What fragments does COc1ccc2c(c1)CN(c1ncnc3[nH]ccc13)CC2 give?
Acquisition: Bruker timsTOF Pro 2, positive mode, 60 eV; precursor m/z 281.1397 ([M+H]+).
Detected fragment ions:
LARGE [> 30 %]:
93.0447 118.0405 [C6H4N3+] 147.0672 [C7H7N4+]
MEDIUM [5–30 %]:
91.0545 [C7H7+] 92.0364 115.0544 [C9H7+] 120.0558 [C6H6N3+] 131.0495 [C9H7O+]
CCS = 167.6
